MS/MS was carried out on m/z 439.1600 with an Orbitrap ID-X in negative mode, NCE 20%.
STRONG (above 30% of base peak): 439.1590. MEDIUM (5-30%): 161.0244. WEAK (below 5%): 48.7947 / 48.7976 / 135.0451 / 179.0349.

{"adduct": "[M-H]-", "candidate_formulas": "C21H28O10 (-2.2 ppm), C17H30ClFN4O4S (+2.8 ppm), C19H27F3O8 (+3.3 ppm); 112 CHNOPSFCl formulas within 5 ppm", "formula": "C21H28O10", "fragments": "161.0244 C9H5O3-", "diagnostic_ions": "179.0349 = caffeate", "class": "Hydroxycinnamic acids and derivatives", "np_class": "Shikimates and Phenylpropanoids > Phenylpropanoids (C6-C3) > Cinnamic acids and derivatives", "name": "Grandidentoside", "smiles": "O=C(C=Cc1ccc(O)c(O)c1)OC1C(OC2CCCCC2O)OC(CO)C(O)C1O", "reported_from": "Populus grandidentata"}
